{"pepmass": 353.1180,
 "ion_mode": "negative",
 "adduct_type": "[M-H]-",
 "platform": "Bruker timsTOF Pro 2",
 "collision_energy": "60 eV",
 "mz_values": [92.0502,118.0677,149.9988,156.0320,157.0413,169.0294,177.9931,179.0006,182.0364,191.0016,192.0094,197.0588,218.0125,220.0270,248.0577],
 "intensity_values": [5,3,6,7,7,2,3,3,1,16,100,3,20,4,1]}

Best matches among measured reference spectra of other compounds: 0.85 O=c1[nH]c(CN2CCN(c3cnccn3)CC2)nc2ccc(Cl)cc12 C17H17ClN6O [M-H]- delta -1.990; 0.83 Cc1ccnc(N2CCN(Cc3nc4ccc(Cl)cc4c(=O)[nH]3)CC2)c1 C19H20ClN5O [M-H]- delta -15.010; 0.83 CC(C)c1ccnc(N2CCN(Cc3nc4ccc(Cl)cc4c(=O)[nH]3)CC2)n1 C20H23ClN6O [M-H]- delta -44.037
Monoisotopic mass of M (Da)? 354.1247
What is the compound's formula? C19H19ClN4O
Give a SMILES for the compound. C1CN(c2ccccc2)CCN1Cc1nc2cc(Cl)ccc2c(=O)[nH]1
Exam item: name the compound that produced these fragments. 7-chloro-2-[(4-phenylpiperazin-1-yl)methyl]-3,4-dihydroquinazolin-4-one
